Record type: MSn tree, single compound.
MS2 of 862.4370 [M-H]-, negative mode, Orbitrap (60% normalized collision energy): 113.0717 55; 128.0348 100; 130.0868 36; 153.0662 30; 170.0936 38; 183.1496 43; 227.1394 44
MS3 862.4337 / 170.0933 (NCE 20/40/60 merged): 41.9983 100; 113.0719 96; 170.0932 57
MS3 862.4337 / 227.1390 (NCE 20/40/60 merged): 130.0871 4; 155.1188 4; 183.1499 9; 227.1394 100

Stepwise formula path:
C44H60N7O11-, minus C33H41N5O8 gives C11H19N2O3-
Q: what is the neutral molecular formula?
C44H61N7O11
Assigned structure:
CCC(C)C(NC(=O)C1CCCN1C(=O)C(CCC(=O)O)NC(=O)C(NC(=O)C(Cc1ccccc1)NC(=O)C1CCCN1C(=O)C(N)Cc1ccc(O)cc1)C(C)C)C(=O)O
Name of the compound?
H-Tyr-Pro-Phe-Val-Glu-Pro-Ile-OH
